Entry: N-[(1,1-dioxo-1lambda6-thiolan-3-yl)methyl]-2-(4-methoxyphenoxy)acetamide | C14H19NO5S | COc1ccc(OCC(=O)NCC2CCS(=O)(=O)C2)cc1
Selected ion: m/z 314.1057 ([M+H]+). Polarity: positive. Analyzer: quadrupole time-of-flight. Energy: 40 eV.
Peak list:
strong (>30%): 107.050 [C7H7O+] 109.029 [C6H5O2+] 137.060 [C8H9O2+]
medium (5-30%): 77.039 [C6H5+]
weak (<5%): 118.123
